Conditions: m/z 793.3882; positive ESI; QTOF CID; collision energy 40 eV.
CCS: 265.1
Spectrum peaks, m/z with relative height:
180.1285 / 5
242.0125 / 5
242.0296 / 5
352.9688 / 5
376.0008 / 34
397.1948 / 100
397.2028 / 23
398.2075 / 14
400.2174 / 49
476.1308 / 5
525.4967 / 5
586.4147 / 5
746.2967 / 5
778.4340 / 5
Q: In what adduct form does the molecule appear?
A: [2M+H]+
Q: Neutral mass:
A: 396.1910
Q: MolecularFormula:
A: C20H24N6O3
Q: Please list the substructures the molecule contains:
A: amide, methoxy, pyridine, piperidine, pyrazole
Q: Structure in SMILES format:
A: COC1(c2nc(-c3ccccn3)no2)CCN(C(=O)c2cc(C(C)C)[nH]n2)CC1
